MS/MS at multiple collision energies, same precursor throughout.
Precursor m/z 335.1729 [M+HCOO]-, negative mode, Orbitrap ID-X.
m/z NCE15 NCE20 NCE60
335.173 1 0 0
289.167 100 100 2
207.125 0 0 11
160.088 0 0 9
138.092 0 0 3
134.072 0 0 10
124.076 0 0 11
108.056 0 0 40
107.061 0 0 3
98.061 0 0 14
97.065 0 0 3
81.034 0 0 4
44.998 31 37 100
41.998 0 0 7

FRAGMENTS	289.167 C15H21N4O2-, 207.125 C10H15N4O-, 124.076 C7H10NO-, 108.056 C5H6N3-, 98.061 C5H8NO-
FORMULA	C15H22N4O2
SMILES	C1(C)CC1C(=O)NC1CCOCC1Nc1ccnc(C)n1
